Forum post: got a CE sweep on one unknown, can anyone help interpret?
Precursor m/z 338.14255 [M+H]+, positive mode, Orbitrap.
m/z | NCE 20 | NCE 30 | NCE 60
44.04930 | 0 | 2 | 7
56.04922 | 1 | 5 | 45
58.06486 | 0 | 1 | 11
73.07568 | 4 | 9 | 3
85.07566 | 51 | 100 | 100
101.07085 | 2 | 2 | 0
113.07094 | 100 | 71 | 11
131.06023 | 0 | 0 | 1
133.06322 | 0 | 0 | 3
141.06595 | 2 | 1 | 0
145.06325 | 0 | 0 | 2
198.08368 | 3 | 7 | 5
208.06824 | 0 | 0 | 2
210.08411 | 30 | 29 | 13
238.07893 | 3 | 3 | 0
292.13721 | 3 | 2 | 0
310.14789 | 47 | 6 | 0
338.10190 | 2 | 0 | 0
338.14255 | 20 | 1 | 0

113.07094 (C5H9N2O+) dominates at low energy and 85.07566 (C4H9N2+) at high energy.
Molecular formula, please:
C15H17F2N5O2
Give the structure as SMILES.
O=C1CN(CC(=O)Nc2nn(CC(F)F)c3ccccc23)CCN1
Molecule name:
N-[1-(2,2-difluoroethyl)-1H-indazol-3-yl]-2-(3-oxopiperazin-1-yl)acetamide
